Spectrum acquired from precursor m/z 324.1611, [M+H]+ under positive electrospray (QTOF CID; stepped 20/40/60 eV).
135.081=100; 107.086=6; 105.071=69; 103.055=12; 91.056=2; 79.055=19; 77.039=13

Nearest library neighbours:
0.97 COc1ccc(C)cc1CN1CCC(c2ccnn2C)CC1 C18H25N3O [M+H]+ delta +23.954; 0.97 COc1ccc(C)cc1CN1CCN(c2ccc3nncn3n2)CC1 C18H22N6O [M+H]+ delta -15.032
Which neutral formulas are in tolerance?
C13H27ClN3O2P (+2.7 ppm), C17H25NO3S (-5.2 ppm), C12H25N3O5S (+7.2 ppm); 32 CHNOPSFCl formulas within 10 ppm
So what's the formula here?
C17H25NO3S
Exercise: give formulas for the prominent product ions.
135.081 C9H11O+; 105.071 C8H9+; 79.055 C6H7+
Detected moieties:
amide; methoxy; benzene ring
Can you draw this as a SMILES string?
C1CCC(NC(=O)C(C)S(=O)Cc2cc(C)ccc2OC)C1
